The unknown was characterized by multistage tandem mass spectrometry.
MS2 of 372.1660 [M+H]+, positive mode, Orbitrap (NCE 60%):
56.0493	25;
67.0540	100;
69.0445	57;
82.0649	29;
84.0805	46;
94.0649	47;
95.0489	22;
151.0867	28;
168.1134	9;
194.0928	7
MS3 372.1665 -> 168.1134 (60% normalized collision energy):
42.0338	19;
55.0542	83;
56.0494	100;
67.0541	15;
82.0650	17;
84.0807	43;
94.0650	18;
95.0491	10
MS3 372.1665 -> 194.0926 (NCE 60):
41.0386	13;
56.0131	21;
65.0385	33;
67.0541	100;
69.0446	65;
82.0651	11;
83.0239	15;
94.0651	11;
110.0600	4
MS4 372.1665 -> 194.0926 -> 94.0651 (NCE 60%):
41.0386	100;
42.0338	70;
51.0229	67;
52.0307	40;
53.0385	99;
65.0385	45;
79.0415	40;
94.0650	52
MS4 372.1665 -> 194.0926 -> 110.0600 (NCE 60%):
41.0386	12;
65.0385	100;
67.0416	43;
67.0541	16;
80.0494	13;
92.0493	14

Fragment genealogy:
C18H22N5O4+ -(C10H8N2O3)-> C8H14N3O+
C18H22N5O4+ -(C9H10N2O2)-> C9H12N3O2+ -(C3H4N2O2)-> C6H8N+
C18H22N5O4+ -(C9H10N2O2)-> C9H12N3O2+ -(C3H4N2O)-> C6H8NO+
Question: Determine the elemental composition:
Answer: C18H21N5O4
Question: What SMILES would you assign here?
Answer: Cc1noc(C2CCN(C(=O)Nc3ccc4c(c3)NC(=O)C(C)O4)CC2)n1
